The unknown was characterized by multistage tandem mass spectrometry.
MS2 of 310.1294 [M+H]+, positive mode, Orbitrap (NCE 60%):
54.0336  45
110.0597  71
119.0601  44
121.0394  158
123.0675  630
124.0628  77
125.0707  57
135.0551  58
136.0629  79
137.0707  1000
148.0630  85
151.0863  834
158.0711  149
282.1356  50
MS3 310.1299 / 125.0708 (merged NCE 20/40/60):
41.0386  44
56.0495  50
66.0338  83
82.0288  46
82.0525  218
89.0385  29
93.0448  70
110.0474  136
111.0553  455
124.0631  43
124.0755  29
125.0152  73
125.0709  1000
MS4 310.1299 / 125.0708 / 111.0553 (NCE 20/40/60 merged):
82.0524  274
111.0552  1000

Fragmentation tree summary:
C16H16N5O2+, minus C10H7N3O gives C6H9N2O+, minus CH2 gives C5H7N2O+
Formula: C16H15N5O2
Smiles: COc1cc(N2CCN(c3ccc(C#N)cn3)CC2=O)ccn1
